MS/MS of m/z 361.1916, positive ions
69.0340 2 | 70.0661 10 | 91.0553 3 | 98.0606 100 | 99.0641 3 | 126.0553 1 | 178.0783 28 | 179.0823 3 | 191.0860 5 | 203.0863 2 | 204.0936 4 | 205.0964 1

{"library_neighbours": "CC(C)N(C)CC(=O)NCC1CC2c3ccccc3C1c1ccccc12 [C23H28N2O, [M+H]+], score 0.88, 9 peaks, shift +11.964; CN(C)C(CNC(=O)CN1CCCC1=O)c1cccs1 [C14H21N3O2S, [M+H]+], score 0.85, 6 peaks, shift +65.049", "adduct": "[M+H]+", "formula": "C23H24N2O2", "smiles": "O=C(CN1CCCC1=O)NCC1CC2c3ccccc3C1c1ccccc12", "instrument": "Bruker timsTOF Pro 2", "collision_energy": "60 eV", "ccs": "187.7"}
